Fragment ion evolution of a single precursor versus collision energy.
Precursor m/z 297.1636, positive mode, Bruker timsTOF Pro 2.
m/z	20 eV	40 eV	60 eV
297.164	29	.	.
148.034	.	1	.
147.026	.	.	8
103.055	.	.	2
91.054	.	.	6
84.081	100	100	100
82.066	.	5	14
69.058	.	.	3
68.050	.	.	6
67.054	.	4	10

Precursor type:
[M+H]+
Give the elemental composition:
C15H24N2O2S
Annotated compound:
N-methyl-N-(piperidin-4-yl)-2-(propan-2-yl)benzene-1-sulfonamide
Tentative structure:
CC(C)c1ccccc1S(=O)(=O)N(C)C1CCNCC1
